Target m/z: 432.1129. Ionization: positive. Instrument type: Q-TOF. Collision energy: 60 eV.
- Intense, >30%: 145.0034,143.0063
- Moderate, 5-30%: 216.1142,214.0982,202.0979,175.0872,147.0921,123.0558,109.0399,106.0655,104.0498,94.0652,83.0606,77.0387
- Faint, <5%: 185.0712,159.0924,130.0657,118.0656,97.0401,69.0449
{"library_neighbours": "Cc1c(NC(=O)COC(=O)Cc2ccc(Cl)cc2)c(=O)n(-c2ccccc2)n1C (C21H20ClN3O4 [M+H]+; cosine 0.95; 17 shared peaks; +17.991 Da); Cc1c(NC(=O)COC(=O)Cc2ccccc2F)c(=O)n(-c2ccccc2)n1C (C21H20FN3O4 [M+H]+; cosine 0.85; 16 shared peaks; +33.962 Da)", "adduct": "[M+H]+", "neutral_mass": "431.1048", "formula": "C21H19ClFN3O4", "precursor_ion": "C21H20ClFN3O4+", "fragments": "147.0921 C9H11N2+; 143.0063 C7H5ClF+; 109.0399 C5H5N2O+", "smiles": "Cc1c(NC(=O)COC(=O)Cc2c(F)cccc2Cl)c(=O)n(-c2ccccc2)n1C"}
